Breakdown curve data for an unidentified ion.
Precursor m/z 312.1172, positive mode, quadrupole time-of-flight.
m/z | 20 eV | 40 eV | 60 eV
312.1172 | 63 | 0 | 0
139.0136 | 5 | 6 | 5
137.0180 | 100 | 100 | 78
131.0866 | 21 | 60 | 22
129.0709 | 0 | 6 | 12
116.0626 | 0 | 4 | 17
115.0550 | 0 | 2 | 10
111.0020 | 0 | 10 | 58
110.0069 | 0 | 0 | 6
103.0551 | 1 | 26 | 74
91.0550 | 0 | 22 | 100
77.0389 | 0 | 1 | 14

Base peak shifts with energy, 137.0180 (C6H5N2S+) first, then 91.0550 (C7H7+) at the top of the ramp.
Which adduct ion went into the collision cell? [M+H]+
MS2 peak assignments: 137.0180 C6H5N2S+; 131.0866 C10H11+; 129.0709 C10H9+; 116.0626 C9H8+; 103.0551 C8H7+; 91.0550 C7H7+; 77.0389 C6H5+
What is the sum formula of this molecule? C17H17N3OS
Give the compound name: N-({imidazo[2,1-b][1,3]thiazol-6-yl}methyl)-1-phenylcyclobutane-1-carboxamide
Enter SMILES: O=C(NCc1cn2ccsc2n1)C1(c2ccccc2)CCC1
